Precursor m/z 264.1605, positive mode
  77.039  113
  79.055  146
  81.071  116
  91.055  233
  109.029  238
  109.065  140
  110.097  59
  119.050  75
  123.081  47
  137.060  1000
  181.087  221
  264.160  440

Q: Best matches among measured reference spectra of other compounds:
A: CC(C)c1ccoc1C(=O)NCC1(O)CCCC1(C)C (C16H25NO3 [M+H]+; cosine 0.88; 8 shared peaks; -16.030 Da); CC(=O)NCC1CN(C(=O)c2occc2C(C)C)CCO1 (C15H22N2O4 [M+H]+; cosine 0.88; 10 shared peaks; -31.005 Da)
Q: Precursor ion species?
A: [M+H]+
Q: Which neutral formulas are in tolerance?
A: C12H22FNO4 (-0.2 ppm), C15H21NO3 (+4.1 ppm), C9H22N5O2P (+8.0 ppm); 10 CHNOPSFCl formulas within 10 ppm
Q: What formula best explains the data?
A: C15H21NO3
Q: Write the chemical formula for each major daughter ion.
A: 181.087 C10H13O3+; 137.060 C8H9O2+; 109.065 C7H9O+; 109.029 C6H5O2+; 91.055 C7H7+; 81.071 C6H9+; 79.055 C6H7+; 77.039 C6H5+
Q: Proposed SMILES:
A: CC(C)c1ccoc1C(=O)N1CCOC(C2CC2)C1
Q: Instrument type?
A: Bruker timsTOF Pro 2
Q: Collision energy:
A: stepped 20/40/60 eV
Q: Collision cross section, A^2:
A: 161.9
